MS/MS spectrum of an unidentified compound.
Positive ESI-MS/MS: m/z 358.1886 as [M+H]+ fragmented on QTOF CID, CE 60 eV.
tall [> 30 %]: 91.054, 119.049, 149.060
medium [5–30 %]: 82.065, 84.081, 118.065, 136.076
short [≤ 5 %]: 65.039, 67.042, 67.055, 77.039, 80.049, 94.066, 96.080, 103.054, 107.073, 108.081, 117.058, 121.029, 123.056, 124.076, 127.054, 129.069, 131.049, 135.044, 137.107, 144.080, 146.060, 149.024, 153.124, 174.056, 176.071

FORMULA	C18H23N5O3
SMILES	Cc1c(C(=O)NC(C)c2ccc3c(c2)OCO3)nnn1C1CCNCC1
NAME	N-[1-(1,3-dioxaindan-5-yl)ethyl]-5-methyl-1-(piperidin-4-yl)-1H-1,2,3-triazole-4-carboxamide
